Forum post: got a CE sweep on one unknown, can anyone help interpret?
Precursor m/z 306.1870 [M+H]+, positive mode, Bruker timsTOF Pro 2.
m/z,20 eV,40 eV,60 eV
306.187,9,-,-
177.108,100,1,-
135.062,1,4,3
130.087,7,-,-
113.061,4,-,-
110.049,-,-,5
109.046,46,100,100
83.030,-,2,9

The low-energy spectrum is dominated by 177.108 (C12H14F+), the high-energy spectrum by 109.046 (C7H6F+).
1. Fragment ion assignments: 177.108 C12H14F+, 109.046 C7H6F+
2. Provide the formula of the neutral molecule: C18H24FNO2
3. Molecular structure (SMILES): O=C(NC(c1ccc(F)cc1)C1CCCC1)C1CCOCC1
